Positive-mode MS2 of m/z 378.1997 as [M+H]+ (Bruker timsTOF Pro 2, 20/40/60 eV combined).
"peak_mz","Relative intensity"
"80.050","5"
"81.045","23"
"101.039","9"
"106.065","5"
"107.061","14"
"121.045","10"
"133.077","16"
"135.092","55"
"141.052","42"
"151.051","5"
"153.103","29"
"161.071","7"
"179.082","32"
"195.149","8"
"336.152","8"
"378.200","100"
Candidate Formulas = C20H25F2N3O2 (+2.5 ppm), C15H26ClF2N7 (+4.8 ppm), C13H22F3N9O (+6.6 ppm); 58 CHNOPSFCl formulas within 10 ppm
Formula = C20H25F2N3O2
Precursor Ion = C20H26F2N3O2+
Fragments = 336.152 C17H20F2N3O2+, 195.149 C11H19N2O+, 179.082 C9H11N2O2+, 161.071 C9H9N2O+, 141.052 C8H7F2+, 121.045 C8H6F+, 101.039 C8H5+, 81.045 C4H5N2+
Smiles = CC(NC(=O)C1CCCOC1c1ccnn1C(C)C)c1ccc(F)cc1F
